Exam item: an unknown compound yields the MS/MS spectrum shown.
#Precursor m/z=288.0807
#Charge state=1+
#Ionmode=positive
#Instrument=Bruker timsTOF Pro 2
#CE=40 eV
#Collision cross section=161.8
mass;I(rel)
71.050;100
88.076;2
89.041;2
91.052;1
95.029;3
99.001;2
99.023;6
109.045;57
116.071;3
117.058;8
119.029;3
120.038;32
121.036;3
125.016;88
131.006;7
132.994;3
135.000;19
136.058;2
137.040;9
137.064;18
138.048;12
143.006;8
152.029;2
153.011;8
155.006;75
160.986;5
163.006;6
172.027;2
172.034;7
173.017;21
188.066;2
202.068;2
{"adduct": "[M+H]+", "neutral_mass": "287.0724", "precursor_ion": "C13H16ClFNO3+", "fragments": "155.006 C8H5ClF+; 109.045 C7H6F+; 71.050 C4H7O+", "diagnostic_ions": "109.045 = fluorobenzyl", "formula": "C13H15ClFNO3", "rdbe": "6", "groups": "amide, alcohol, benzene ring, aryl fluoride, aryl chloride", "smiles": "O=C(NC(CO)c1cccc(Cl)c1F)C1CCCO1"}
